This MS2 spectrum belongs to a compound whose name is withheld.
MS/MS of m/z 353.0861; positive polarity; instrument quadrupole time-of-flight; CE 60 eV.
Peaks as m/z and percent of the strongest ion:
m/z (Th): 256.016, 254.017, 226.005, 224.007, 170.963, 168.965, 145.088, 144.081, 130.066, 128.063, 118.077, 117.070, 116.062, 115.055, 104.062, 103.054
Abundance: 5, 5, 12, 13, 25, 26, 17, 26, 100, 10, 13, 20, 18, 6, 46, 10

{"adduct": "[M+H]+", "neutral_mass": "352.0786", "formula": "C16H21BrN2O2", "rdbe": "7", "smiles": "O=C(CCN1CCOC(c2cccc(Br)c2)C1)NC1CC1"}
